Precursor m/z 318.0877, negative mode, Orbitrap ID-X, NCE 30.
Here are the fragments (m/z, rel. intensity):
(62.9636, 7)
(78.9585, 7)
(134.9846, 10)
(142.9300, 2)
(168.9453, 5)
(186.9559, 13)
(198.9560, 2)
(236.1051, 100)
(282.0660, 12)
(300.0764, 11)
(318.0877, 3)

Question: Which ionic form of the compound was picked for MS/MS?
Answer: [M-H]-
Question: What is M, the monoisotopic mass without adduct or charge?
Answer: 319.0950
Question: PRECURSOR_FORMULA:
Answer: C9H22NO7P2-
Question: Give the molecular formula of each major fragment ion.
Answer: 300.0764 C9H20NO6P2-; 282.0660 C9H18NO5P2-; 236.1051 C9H19NO4P-; 186.9559 C2H5O6P2-; 134.9846 C3H4O4P-
Question: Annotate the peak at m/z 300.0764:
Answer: C9H20NO6P2-
Question: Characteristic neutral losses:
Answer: H2O (water) to 300.0764, H4O2 (two waters) to 282.0660
Question: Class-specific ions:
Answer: 78.9585 = metaphosphate
Question: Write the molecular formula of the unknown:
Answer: C9H23NO7P2
Question: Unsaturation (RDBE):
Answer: 0
Question: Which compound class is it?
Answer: Bisphosphonates
Question: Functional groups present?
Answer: alcohol, tertiary amine
Question: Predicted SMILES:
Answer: CCCCCN(C)CCC(O)(P(=O)(O)O)P(=O)(O)O
Question: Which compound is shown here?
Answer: Ibandronic Acid
